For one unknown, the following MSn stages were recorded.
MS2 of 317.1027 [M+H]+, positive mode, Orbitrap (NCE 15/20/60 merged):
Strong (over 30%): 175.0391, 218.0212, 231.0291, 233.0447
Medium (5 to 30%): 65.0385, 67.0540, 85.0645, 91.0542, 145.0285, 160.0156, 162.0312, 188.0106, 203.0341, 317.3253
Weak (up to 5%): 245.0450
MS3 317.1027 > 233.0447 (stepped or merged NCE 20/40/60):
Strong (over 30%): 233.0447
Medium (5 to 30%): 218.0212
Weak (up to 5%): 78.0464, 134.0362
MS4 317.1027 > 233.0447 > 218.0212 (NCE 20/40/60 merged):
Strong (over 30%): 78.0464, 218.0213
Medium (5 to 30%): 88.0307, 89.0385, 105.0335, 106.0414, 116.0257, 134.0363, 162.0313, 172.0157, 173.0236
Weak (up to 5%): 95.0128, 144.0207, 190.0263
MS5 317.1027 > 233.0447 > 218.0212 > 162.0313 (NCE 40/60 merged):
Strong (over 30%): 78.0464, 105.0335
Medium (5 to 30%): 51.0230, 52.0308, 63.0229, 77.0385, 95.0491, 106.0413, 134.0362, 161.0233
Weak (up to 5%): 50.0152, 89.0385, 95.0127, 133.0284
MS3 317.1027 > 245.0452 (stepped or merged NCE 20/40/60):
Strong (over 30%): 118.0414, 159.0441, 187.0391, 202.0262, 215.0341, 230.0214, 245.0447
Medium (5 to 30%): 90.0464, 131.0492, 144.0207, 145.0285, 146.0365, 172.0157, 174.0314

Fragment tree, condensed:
C17H17O6+ -(C5H8O)-> C12H9O5+ -(CH3)-> C11H6O5+ -(C2O2)-> C9H6O3+
C17H17O6+ -(C4H8O)-> C13H9O5+
Question: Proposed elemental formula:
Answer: C17H16O6
Question: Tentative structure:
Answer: o1ccc2c(OC)c3ccc(=O)oc3c(OCC3OC3(C)C)c12
Question: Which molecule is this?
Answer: Byakangelicol
Question: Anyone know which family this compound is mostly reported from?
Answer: Apiaceae
